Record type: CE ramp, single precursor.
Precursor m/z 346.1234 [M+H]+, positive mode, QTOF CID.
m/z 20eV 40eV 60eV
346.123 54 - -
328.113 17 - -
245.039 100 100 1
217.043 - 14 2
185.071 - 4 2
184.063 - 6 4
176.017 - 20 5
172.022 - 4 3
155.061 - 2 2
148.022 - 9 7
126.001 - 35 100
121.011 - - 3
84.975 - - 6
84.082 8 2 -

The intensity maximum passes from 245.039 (C12H9N2O2S+) at low energy to 126.001 (C5H4NOS+) at high energy.
{"fragments": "328.113 C17H18N3O2S+, 245.039 C12H9N2O2S+, 217.043 C11H9N2OS+, 126.001 C5H4NOS+", "formula": "C17H19N3O3S", "smiles": "Cc1nscc1C(=O)Nc1cccc(C(=O)N2CCCC(O)C2)c1"}
